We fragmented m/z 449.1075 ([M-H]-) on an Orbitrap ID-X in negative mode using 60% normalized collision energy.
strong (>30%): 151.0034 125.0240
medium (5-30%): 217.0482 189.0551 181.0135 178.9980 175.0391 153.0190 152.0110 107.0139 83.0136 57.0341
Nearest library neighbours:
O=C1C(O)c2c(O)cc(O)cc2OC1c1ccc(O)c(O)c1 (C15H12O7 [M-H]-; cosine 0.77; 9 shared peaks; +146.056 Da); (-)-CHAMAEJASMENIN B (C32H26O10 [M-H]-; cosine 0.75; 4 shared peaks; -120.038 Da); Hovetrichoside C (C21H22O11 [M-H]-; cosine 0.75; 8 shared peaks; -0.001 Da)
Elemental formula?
C21H22O11
What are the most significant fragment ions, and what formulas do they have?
153.0190 C7H5O4-, 151.0034 C7H3O4-, 125.0240 C6H5O3-
Unsaturation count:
11
Natural-product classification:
Shikimates and Phenylpropanoids; Flavonoids; Dihydroflavonols
Give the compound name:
Taxifolin 7-O-rhamnoside
Output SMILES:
CC1OC(Oc2cc(O)c3c(c2)OC(c2ccc(O)c(O)c2)C(O)C3=O)C(O)C(O)C1O
